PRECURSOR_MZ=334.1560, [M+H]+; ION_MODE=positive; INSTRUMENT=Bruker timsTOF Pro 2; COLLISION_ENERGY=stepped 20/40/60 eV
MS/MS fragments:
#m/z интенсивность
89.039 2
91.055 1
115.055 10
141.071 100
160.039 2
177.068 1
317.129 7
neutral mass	333.1477
precursor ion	C20H20N3O2+
fragments	317.129 C20H17N2O2+, 141.071 C11H9+
neutral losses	H3N (ammonia) to 317.129
formula	C20H19N3O2
rdbe	13
groups	amide, urea, benzene ring
smiles	NC(=O)c1cccc(CNC(=O)NCc2ccc3ccccc3c2)c1
name	3-[({[(naphthalen-2-yl)methyl]carbamoyl}amino)methyl]benzamide
